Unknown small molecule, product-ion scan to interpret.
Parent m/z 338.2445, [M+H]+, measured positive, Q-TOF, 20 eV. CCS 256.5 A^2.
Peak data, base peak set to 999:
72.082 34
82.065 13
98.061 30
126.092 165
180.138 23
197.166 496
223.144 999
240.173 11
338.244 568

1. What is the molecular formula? C18H31N3O3
2. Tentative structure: O=C(CC1CCN(C(=O)NC2CCC(O)CC2)CC1)N1CCCC1
3. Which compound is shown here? 4-[2-oxo-2-(pyrrolidin-1-yl)ethyl]-N-[(1r,4r)-4-hydroxycyclohexyl]piperidine-1-carboxamide
